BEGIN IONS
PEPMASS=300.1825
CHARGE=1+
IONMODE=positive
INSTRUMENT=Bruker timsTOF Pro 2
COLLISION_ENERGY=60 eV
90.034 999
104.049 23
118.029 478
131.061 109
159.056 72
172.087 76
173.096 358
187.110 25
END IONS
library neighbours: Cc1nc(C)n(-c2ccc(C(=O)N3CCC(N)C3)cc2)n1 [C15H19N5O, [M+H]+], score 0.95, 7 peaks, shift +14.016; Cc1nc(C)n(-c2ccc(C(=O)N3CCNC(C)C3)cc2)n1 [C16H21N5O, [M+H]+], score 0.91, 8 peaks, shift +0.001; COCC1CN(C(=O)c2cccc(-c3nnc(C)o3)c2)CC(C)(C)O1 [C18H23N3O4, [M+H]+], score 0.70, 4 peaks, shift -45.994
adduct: [M+H]+
formula: C16H21N5O
fragments: 173.096 C12H13O+, 172.087 C10H10N3+, 159.056 C9H7N2O+, 131.061 C8H7N2+, 118.029 C7H4NO+, 90.034 C6H4N+
name: 1-[4-(3,5-dimethyl-1H-1,2,4-triazol-1-yl)benzoyl]-1,4-diazepane
smiles: Cc1nc(C)n(-c2ccc(C(=O)N3CCCNCC3)cc2)n1
